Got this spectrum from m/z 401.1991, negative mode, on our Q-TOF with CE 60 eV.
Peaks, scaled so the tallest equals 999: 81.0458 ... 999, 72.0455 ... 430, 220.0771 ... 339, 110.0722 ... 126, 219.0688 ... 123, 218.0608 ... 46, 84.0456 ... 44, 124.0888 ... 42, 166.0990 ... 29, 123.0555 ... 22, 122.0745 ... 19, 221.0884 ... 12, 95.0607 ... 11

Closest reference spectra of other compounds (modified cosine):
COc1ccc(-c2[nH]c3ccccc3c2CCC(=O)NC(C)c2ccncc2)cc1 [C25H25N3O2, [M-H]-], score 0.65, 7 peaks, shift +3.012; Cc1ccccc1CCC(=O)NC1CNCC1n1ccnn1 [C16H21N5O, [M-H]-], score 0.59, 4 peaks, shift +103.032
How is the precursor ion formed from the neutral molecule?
[M-H]-
Neutral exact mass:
402.2056
Which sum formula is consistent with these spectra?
C24H26N4O2
Assign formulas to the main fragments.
220.0771 C15H10NO-; 218.0608 C15H8NO-; 124.0888 C6H10N3-; 110.0722 C5H8N3-; 84.0456 C4H6NO-; 81.0458 C4H5N2-; 72.0455 C3H6NO-
Compound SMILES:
[nH]1c(-c2ccc(OC)cc2)c(CCC(=O)N(C)Cc2cnn(C)c2)c2ccccc12
Name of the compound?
3-[2-(4-methoxyphenyl)-1H-indol-3-yl]-N-methyl-N-[(1-methyl-1H-pyrazol-4-yl)methyl]propanamide
